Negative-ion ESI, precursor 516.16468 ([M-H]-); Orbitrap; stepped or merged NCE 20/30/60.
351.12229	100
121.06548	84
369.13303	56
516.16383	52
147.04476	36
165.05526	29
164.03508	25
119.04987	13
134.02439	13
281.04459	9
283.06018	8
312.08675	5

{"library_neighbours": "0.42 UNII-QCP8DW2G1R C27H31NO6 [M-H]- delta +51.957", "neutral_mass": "517.1737", "candidate_formulas": "C33H25ClFN3 (-0.3 ppm), C16H33F5N5O2PS2 (-2.7 ppm), C28H34Cl2NO2P (+3.0 ppm), C29H27NO8 (-3.3 ppm), C25H23F4N5O3 (-3.4 ppm); 194 CHNOPSFCl formulas within 5 ppm", "formula": "C29H27NO8", "fragments": "369.13303 C21H21O6-, 351.12229 C21H19O5-, 121.06548 C8H9O-", "class": "Benzenoids > Benzene and substituted derivatives > Benzophenones", "smiles": "O=C(O)CCc1cc(C(=O)c2ccc(OC3CCCC3)cc2O)ccc1OCc1ccc2c(=O)[nH]oc2c1"}
